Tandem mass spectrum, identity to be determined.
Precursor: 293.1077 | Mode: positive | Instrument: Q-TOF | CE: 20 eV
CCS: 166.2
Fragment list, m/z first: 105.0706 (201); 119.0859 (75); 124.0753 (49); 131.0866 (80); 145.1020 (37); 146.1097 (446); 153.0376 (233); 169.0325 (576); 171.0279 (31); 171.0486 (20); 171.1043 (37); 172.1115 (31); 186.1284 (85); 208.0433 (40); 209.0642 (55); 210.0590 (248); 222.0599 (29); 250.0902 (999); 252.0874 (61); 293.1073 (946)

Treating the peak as [M+H]+ leaves a neutral of 293.1077 - 1.0073 = 292.1004 Da.
We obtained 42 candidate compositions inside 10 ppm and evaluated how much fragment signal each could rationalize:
C10H17FN4O3S -0.4 ppm, 97%
C11H21N2O3PS -2.1 ppm, 94%
C13H16N4O2S +3.5 ppm, 98%
Chosen: C13H16N4O2S. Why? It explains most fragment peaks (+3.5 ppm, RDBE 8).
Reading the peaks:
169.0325 C8H9O2S+, loss of C5H8N4
153.0376 C8H9OS+, loss of C5H8N4O
105.0706 C8H9+, loss of C5H8N4O2S
Which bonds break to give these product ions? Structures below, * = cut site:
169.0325 *S(=O)(=O)c1ccc(C)c(C)c1
105.0706 *c1ccc(C)c(C)c1
All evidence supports C13H16N4O2S with the connectivity Cc1ccc(S(=O)(=O)Cc2nnnn2C2CC2)cc1C.
